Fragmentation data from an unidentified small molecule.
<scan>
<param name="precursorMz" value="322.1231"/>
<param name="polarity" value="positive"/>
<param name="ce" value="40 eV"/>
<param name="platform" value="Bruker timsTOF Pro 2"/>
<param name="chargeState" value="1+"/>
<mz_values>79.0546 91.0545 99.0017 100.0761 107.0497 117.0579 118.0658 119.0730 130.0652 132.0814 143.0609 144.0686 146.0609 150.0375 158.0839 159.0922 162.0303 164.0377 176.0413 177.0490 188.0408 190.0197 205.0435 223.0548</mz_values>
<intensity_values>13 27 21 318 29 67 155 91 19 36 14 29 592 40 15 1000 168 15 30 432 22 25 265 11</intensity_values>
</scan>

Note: [M+H]+ assumed; M = 322.1231 - 1.0073 = 321.1158 Da.
Even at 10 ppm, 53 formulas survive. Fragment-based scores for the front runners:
C15H17ClFN5 +0.5 ppm, 87%
C10H14F3N7O2 -0.9 ppm, 86%
C15H19N3O3S +3.5 ppm, 100%
C13H16FN7S -4.3 ppm, 95%
C9H20N7O2PS +6.7 ppm, 94%
The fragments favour C15H19N3O3S (+3.5 ppm; RDBE 8).
Can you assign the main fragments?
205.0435 C10H9N2OS+, loss of C5H11NO2
177.0490 C9H9N2S+, loss of C6H11NO3
159.0922 C10H11N2+, loss of C5H9NO3S
100.0761 C5H10NO+, loss of C10H10N2O2S
Cleaved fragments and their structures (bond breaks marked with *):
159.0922 *c1nccn1-c1cccc(C)c1
100.0761 *CCC(=O)NCC
Our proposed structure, CCNC(=O)CCS(=O)(=O)c1nccn1-c1cccc(C)c1, matches the formula C15H19N3O3S.
